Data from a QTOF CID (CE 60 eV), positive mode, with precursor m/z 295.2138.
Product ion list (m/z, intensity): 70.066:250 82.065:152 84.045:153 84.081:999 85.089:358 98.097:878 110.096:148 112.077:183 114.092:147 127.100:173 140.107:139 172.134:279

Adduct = [M+H]+
Formula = C15H26N4O2
Smiles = CC1(C)CN(Cc2nnc(C3CC3)n2C)CC(COC)O1
